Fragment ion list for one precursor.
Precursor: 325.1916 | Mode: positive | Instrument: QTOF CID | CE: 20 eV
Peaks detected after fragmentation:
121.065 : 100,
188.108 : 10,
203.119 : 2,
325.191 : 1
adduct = [M+H]+
formula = C20H24N2O2
smiles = COc1ccc(CNC(C)c2cccc(N3CCCC3=O)c2)cc1
